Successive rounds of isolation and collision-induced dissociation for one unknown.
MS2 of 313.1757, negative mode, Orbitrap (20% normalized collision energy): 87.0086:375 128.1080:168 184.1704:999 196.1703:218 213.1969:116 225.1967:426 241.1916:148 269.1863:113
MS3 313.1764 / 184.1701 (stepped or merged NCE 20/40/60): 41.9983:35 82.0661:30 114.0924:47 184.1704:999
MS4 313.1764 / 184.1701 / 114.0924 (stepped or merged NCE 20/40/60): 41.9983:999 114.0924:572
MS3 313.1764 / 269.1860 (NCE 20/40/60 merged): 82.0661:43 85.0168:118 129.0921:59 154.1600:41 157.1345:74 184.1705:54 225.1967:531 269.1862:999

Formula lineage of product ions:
C15H25N2O5-, minus C4H3NO4 gives C11H22NO-, minus C5H10 gives C6H12NO-
C15H25N2O5-, minus CO2 gives C14H25N2O3-
ADDUCT	[M-H]-
FORMULA	C15H26N2O5
SMILES	CC(C)CCNC(=O)C(CC(C)C)NC(=O)C1OC1C(=O)O
